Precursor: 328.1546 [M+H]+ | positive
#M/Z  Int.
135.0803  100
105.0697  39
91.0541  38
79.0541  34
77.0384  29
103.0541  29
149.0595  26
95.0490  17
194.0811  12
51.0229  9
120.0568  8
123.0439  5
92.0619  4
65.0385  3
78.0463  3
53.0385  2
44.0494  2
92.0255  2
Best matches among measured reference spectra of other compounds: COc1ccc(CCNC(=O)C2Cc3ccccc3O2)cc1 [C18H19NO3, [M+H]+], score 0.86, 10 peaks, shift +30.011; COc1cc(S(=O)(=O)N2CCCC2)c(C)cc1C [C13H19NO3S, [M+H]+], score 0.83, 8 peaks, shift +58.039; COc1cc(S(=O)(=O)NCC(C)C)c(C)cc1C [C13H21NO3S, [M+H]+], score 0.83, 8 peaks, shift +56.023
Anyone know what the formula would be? C19H21NO4
Which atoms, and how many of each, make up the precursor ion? C19H22NO4+
Main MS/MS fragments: 135.0803 C9H11O+, 105.0697 C8H9+, 91.0541 C7H7+
What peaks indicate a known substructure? 91.0541 = benzyl/tropylium; 77.0384 = phenyl
Note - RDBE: 10
Propose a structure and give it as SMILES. COc1ccc(C(C)NC(=O)Cc2ccc3c(c2)OCCO3)cc1
Instrument: Orbitrap ID-X, MSn scans merged into one pseudo-MS2
Collision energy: stepped or merged NCE 15/20/40/60
